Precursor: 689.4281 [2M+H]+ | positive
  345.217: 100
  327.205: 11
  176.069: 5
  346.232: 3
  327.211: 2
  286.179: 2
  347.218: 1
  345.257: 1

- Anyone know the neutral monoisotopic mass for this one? 344.2100
- What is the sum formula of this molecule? C20H28N2O3
- Proposed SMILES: C1CC(O)CCC12CCN(C(=O)c1cccc(CNC(C)=O)c1)CC2
- Which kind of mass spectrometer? Bruker timsTOF Pro 2
- Collision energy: 40 eV
- CCS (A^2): 266.5
